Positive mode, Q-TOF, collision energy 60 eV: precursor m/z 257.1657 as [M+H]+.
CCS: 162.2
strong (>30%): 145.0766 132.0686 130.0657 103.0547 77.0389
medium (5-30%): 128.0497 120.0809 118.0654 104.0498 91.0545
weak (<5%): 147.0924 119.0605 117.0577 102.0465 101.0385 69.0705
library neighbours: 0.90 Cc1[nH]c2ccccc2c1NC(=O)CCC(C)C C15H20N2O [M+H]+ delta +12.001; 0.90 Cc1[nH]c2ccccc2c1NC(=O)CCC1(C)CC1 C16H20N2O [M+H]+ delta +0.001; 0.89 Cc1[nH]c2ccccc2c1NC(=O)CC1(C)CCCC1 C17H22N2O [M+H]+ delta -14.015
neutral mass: 256.1576
formula: C16H20N2O
fragments: 145.0766 C9H9N2+, 132.0686 C8H8N2+, 130.0657 C9H8N+, 128.0497 C9H6N+, 77.0389 C6H5+
name: 3,3-dimethyl-N-(2-methyl-1H-indol-3-yl)pent-4-enamide
smiles: C=CC(C)(C)CC(=O)Nc1c(C)[nH]c2ccccc12
